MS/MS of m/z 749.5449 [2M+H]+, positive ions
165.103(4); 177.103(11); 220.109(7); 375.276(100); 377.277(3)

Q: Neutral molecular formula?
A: C21H34N4O2
Q: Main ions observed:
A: 375.276 C21H35N4O2+; 220.109 C11H14N3O2+; 177.103 C10H13N2O+; 165.103 C9H13N2O+
Q: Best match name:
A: 1-{[6-(morpholin-4-yl)pyridin-3-yl]methyl}-3-[(1,4,4-trimethylcyclohexyl)methyl]urea
Q: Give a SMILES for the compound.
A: CC1(C)CCC(C)(CNC(=O)NCc2ccc(N3CCOCC3)nc2)CC1
Q: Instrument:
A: Bruker timsTOF Pro 2
Q: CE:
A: 60 eV
Q: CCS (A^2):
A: 283.0
